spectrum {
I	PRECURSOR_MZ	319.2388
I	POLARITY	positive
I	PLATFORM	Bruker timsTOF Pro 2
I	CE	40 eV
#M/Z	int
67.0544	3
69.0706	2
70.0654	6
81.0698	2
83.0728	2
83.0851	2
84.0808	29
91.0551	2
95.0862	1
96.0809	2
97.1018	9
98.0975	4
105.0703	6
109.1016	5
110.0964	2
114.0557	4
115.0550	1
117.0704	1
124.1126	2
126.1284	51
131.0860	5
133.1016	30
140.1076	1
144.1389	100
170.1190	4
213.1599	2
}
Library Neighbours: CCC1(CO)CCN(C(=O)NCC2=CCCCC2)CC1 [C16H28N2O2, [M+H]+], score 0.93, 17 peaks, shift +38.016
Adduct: [M+H]+
Candidate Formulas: C16H31FN2O3 (-1.1 ppm), C19H30N2O2 (+2.5 ppm), C18H35ClO2 (-3.3 ppm), C12H27FN8O (+7.3 ppm), C14H28F2N6 (-8.9 ppm); 9 CHNOPSFCl formulas within 10 ppm
Formula: C19H30N2O2
Diagnostic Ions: 84.0808 = tetrahydropyridinium (piperidine type)
Name: N-[2-(2,6-dimethylphenyl)ethyl]-4-ethyl-4-(hydroxymethyl)piperidine-1-carboxamide
Smiles: CCC1(CO)CCN(C(=O)NCCc2c(C)cccc2C)CC1
